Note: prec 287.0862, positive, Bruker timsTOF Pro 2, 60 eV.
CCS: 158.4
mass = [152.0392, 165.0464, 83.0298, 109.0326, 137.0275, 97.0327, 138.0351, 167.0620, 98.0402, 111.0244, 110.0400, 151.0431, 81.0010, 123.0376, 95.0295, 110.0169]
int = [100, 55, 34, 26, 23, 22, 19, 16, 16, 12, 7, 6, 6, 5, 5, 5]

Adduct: [M+H]+
Neutral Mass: 286.0787
Precursor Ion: C12H16FN2O3S+
Fragments: 167.0620 C8H8FN2O+, 165.0464 C8H6FN2O+, 138.0351 C7H5FNO+, 110.0400 C6H5FN+, 109.0326 C3H9O2S+
Formula: C12H15FN2O3S
Rdbe: 6
Groups: aniline nitrogen; benzene ring; aryl fluoride
Smiles: CC(CS(C)(=O)=O)N(C)c1nc2ccc(F)cc2o1
